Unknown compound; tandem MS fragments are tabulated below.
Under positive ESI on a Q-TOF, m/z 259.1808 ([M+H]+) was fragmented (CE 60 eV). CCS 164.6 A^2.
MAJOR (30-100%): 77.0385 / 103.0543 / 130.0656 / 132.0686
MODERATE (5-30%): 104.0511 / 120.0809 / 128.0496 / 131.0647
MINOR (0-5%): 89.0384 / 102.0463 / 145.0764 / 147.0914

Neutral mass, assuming [M+H]+: 259.1808 - 1.0073 = 258.1735 Da.
10 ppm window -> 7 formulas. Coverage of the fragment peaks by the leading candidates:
C16H22N2O +1.2 ppm, 85%
C13H23FN2O2 -3.2 ppm, 7%
C9H19FN8 +7.2 ppm, 34%
Note: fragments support C16H22N2O best. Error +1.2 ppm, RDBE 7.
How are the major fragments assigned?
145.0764 C9H9N2+, loss of C7H14O
132.0686 C8H8N2+, loss of C8H15O
130.0656 C9H8N+, loss of C7H15NO
128.0496 C9H6N+, loss of C7H17NO
77.0385 C6H5+, loss of C10H18N2O; phenyl
Annotation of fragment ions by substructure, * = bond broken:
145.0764 *Nc1c(C)[nH]c2ccccc12
132.0686 *Nc1c(*)[nH]c2ccccc12
130.0656 *c1c(C)[nH]c2ccccc12
128.0496 *c1c(C)[nH]c2ccccc12
Result: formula C16H22N2O, SMILES CCC(CC)CC(=O)Nc1c(C)[nH]c2ccccc12
